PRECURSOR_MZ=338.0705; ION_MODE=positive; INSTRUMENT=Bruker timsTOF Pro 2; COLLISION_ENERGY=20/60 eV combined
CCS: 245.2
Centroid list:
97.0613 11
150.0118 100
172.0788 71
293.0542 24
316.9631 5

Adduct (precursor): [M+H]+. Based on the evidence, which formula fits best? C15H13ClFN3O3. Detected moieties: amide; benzene ring; pyrrolidine; aryl chloride. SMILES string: c1cccc(Cl)c1-c1nc(C(=O)N2CC(F)CC2C(N)=O)co1. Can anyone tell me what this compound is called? (2S,4R)-1-[2-(2-chlorophenyl)-1,3-oxazole-4-carbonyl]-4-fluoropyrrolidine-2-carboxamide.
